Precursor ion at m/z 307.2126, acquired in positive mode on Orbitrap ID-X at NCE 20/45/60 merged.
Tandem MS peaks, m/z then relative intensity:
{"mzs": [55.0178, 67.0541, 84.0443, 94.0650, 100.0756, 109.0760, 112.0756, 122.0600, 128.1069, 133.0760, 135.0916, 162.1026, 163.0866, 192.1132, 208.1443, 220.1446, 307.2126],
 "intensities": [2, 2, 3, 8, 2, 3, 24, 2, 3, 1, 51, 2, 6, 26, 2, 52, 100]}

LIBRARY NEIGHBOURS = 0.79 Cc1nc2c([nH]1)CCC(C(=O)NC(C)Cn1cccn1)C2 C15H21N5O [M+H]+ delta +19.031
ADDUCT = [M+H]+
FORMULA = C16H26N4O2
FRAGMENTS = 220.1446 C12H18N3O+; 192.1132 C10H14N3O+; 135.0916 C8H11N2+; 112.0756 C6H10NO+; 94.0650 C6H8N+
DIAGNOSTIC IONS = 100.0756 = methylene-morpholinium
SMILES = Cc1nc2c([nH]1)CC(C(=O)NCCCN1CCOCC1)CC2
